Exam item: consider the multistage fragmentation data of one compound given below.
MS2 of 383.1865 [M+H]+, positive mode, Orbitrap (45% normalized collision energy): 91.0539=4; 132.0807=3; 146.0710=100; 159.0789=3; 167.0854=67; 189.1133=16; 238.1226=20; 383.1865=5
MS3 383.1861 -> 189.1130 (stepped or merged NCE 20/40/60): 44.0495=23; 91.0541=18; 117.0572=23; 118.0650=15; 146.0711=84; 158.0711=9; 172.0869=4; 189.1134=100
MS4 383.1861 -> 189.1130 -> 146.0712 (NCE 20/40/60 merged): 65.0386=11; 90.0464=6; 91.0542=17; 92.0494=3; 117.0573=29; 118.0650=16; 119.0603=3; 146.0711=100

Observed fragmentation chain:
C24H23N4O+ -(C14H10O)-> C10H13N4+ -(C2H5N)-> C8H8N3+
1. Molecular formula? C24H22N4O
2. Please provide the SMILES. O=C(NCCn1cc(-c2cccnc2)cn1)C(c1ccccc1)c1ccccc1
